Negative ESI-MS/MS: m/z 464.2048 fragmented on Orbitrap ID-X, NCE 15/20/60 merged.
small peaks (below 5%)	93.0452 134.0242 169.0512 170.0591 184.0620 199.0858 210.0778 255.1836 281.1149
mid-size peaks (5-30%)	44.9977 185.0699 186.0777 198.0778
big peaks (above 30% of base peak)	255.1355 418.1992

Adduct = [M+HCOO]-
Fragments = 418.1992 C22H24N7O2-, 281.1149 C14H13N6O-
Formula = C22H25N7O2
Smiles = c1cc(Nc2cccnc2)nnc1N1CCN(C(=O)Nc2ccccc2OCC)CC1
